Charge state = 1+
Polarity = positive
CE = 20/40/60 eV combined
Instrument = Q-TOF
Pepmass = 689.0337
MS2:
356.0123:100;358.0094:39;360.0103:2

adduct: [2M+Na]+
formula: C16H12ClNO3S
